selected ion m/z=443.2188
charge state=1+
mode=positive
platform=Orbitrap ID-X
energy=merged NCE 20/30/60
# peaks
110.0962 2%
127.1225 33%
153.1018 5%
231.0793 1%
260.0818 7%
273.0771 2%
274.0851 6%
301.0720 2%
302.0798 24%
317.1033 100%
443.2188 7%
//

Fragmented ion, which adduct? [M+H]+
From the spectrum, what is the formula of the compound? C25H26N6O2
Canonical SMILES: c1c(C#C)cccc1Nc1ncnc2cc(OC)c(NC(=O)N3CC4CCN(C)C4C3)cc12
Name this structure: Theliatinib
